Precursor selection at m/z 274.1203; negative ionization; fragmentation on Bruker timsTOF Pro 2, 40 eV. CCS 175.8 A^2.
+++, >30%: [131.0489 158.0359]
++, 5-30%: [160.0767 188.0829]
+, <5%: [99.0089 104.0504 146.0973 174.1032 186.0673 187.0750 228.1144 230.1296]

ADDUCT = [M-H]-
CANDIDATE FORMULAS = C9H20F3N3OS (-1.2 ppm), C14H17N3O3 (+2.1 ppm), C9H17F4N3O2 (+6.9 ppm), C14H20ClF2N (+8.5 ppm); 16 CHNOPSFCl formulas within 10 ppm
FORMULA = C14H17N3O3
FRAGMENTS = 188.0829 C10H10N3O-; 174.1032 C10H12N3-; 158.0359 C8H4N3O-; 99.0089 C4H3O3-
NAME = 3-{[2-(propan-2-yl)-2H-indazol-6-yl]carbamoyl}propanoic acid
SMILES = CC(C)n1cc2ccc(NC(=O)CCC(=O)O)cc2n1
